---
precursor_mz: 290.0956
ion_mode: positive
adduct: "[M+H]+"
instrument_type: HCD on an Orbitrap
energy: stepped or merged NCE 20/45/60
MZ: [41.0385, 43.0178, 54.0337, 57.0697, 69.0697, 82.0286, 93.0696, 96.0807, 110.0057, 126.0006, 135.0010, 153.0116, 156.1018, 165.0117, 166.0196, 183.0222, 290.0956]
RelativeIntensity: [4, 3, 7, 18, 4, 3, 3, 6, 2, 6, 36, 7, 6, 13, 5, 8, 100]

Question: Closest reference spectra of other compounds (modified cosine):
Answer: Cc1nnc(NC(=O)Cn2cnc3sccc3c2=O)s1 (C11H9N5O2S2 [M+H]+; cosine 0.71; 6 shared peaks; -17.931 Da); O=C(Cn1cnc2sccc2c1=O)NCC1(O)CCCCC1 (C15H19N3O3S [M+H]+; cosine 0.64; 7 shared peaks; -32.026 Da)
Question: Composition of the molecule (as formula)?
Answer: C14H15N3O2S
Question: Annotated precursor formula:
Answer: C14H16N3O2S+
Question: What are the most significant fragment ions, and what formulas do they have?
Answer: 165.0117 C7H5N2OS+, 135.0010 C6H3N2S+, 57.0697 C4H9+
Question: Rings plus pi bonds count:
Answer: 9
Question: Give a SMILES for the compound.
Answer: c1nc2sccc2c(=O)n1Cc1cc(C(C)(C)C)on1
